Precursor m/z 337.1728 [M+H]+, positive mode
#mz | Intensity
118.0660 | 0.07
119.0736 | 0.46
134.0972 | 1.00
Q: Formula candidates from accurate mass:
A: C13H20N8O3 (-0.9 ppm), C18H22F2N2O2 (+1.8 ppm), C23H25Cl (+3.1 ppm), C15H26ClF5 (+3.6 ppm); 40 CHNOPSFCl formulas within 10 ppm
Q: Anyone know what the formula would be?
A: C18H22F2N2O2
Q: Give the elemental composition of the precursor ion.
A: C18H23F2N2O2+
Q: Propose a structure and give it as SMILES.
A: CCc1ccccc1N1CC(C(=O)N2CC(CC(F)F)C2)CC1=O
Q: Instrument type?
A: Bruker timsTOF Pro 2
Q: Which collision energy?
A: 40 eV
Q: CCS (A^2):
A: 181.3
